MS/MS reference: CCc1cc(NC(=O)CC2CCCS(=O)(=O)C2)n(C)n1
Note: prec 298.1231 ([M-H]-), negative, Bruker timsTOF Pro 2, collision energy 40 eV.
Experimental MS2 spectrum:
[
63.963=243 O2S-
64.971=44 HO2S-
109.065=382 C7H9O-
122.072=26 C6H8N3-
124.088=1000 C6H10N3-
234.161=185 C13H20N3O-
]
CCS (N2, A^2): 175.6
